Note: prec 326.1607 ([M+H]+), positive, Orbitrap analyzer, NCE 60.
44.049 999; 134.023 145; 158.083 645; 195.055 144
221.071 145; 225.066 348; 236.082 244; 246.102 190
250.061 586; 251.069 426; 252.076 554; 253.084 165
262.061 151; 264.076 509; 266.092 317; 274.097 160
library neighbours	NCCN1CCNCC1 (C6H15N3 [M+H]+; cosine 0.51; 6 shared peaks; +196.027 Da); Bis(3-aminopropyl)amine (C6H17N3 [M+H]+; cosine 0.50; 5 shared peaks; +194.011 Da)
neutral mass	325.1539
candidate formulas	C17H19N5O2 (-1.4 ppm), C9H21ClFN9O (-2.3 ppm), C14H25F2NO3S (+3.4 ppm); 16 CHNOPSFCl formulas within 5 ppm
formula	C17H19N5O2
groups	ketone, primary amine, aniline nitrogen, benzene ring, pyridine
name	Pixantrone
smiles	NCCNc1ccc(NCCN)c2c1C(=O)c1ccncc1C2=O
